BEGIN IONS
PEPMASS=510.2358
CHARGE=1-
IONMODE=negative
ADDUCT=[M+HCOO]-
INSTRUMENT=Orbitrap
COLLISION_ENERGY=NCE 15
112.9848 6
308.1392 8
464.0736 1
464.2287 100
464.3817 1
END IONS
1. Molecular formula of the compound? C25H31N5O4
2. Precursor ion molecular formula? C26H32N5O6-
3. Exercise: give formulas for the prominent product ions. 464.2287 C25H30N5O4-, 308.1392 C18H18N3O2-
4. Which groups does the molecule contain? ketone, tertiary amine, urea, benzene ring, pyridine, morpholine
5. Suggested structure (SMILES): O=C(NCCN1CCOCC1)Nc1ccc(C(=O)C=Cc2cccc(N3CCOCC3)n2)cc1
